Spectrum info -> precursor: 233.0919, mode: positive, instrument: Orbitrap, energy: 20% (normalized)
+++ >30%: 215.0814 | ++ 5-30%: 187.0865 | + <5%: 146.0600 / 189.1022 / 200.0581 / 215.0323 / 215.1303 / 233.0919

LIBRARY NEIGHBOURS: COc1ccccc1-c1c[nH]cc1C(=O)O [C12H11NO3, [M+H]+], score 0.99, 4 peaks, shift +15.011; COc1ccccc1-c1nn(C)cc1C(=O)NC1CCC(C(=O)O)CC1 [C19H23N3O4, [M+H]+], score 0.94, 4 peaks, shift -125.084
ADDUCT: [M+H]+
NEUTRAL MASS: 232.0848
FORMULA: C12H12N2O3
FRAGMENTS: 215.0814 C12H11N2O2+; 200.0581 C11H8N2O2+; 187.0865 C11H11N2O+
NAME: 3-(2-methoxyphenyl)-1-methyl-1H-pyrazole-4-carboxylic acid
SMILES: COc1ccccc1-c1nn(C)cc1C(=O)O
